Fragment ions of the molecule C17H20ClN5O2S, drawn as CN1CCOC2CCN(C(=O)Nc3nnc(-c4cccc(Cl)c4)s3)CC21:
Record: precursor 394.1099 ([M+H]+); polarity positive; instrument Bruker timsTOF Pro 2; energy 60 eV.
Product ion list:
dominant (>30%):
84.081 [C5H10N+] / 88.076 [C4H10NO+] / 128.107 [C7H14NO+] / 137.003 / 138.011 / 157.134 [C8H17N2O+] / 237.984 [C9H5ClN3OS+]
CCS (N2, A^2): 194.3
